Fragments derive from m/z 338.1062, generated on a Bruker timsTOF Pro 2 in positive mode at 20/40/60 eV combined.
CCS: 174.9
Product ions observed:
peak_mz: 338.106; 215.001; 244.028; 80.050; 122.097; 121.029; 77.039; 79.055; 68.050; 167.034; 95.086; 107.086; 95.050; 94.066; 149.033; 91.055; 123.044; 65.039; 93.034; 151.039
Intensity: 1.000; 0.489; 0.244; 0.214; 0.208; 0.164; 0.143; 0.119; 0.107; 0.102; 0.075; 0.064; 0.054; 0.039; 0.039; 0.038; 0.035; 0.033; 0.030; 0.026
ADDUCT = [M+H]+
FORMULA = C16H19NO5S
SMILES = COc1ccc(C(=O)O)cc1S(=O)(=O)N1CC2CC=CCC2C1
